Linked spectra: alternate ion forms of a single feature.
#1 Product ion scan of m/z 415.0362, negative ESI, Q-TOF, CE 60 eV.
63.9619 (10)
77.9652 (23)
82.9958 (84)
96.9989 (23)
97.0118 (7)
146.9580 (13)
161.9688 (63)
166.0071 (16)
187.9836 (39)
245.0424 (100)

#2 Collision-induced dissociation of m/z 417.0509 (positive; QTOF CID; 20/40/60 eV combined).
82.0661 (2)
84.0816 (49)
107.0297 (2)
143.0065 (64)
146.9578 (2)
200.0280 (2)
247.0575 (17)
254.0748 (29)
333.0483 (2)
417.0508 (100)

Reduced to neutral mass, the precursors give 416.0435 from 415.0362 as [M-H]-; 416.0436 from 417.0509 as [M+H]+.
{"formula": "C17H18ClFN2O3S2", "fragments": "from the [M+H]+ precursor, 254.0748 C13H14ClFNO+, 143.0065 C7H5ClF+, 84.0816 C5H10N+", "smiles": "O=C(Cc1c(F)cccc1Cl)N1CCC(NS(=O)(=O)c2cccs2)CC1"}
